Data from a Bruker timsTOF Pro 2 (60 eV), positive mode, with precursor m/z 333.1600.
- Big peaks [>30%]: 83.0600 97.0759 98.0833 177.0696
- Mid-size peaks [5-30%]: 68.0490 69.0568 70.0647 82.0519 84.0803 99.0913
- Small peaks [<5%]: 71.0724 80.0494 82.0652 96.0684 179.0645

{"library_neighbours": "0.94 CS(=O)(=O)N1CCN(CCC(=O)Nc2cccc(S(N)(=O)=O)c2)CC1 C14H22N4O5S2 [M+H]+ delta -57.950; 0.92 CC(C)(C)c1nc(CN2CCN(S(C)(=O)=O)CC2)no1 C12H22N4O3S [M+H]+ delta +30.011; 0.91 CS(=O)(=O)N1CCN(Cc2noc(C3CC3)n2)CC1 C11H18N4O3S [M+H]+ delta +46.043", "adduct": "[M+H]+", "neutral_mass": "332.1518", "candidate_formulas": "C15H25ClF4O (-0.9 ppm), C13H24N4O4S (+2.7 ppm), C12H27F2N2O2PS (+8.5 ppm); 51 CHNOPSFCl formulas within 10 ppm", "formula": "C13H24N4O4S", "fragments": "177.0696 C6H13N2O2S+, 98.0833 C5H10N2+, 97.0759 C5H9N2+, 83.0600 C4H7N2+, 70.0647 C4H8N+", "smiles": "CS(=O)(=O)N1CCN(CC(=O)NC2CCCCNC2=O)CC1"}
